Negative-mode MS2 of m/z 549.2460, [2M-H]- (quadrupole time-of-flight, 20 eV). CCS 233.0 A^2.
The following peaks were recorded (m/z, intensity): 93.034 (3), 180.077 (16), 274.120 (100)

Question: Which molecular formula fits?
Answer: C14H17N3O3
Question: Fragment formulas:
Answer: 274.120 C14H16N3O3-, 180.077 C8H10N3O2-
Question: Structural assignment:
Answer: Cc1n[nH]c(C(=O)NC(C)COc2ccccc2)c1O
